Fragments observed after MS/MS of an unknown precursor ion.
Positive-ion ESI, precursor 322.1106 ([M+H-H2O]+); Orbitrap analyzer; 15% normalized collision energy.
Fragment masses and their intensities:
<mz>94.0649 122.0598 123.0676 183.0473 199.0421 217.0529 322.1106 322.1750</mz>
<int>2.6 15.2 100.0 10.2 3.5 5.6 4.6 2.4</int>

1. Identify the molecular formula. C16H21NO5S
2. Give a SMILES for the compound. COc1cc(C)c(C)cc1S(=O)(=O)NCC(C)(O)c1ccco1
